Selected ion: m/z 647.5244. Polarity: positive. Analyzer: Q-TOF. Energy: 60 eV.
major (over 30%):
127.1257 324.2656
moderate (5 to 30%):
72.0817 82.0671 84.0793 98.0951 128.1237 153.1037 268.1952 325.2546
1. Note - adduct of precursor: [2M+H]+
2. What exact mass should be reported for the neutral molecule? 323.2573
3. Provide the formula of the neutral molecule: C18H33N3O2
4. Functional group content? tertiary amine, urea, piperidine
5. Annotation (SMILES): CC(C)(C)OC1CC(CCNC(=O)N2CCN3CCC2CC3)C1
